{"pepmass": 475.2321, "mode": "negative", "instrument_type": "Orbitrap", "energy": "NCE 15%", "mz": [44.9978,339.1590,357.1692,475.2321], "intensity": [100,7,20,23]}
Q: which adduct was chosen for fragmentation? [M+HCOO]-. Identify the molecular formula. C25H34O6. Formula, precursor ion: C26H35O8-. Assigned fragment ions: 357.1692 C21H25O5-, 339.1590 C21H23O4-, 44.9978 CHO2-. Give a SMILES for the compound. CC12C=CC(=O)C=C1CCC1C2C(O)CC2(C)C1CC1OC(CCC)OC12C(=O)CO. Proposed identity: budesonide.
